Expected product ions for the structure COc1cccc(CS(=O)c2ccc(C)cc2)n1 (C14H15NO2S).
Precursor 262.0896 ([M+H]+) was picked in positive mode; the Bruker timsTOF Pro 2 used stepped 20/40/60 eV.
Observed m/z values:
80.0504 = 15 C5H6N+
91.0426 = 15 C6H5N+
108.0452 = 13 C6H6NO+
123.0688 = 100 C7H9NO+
Collision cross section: 153.9
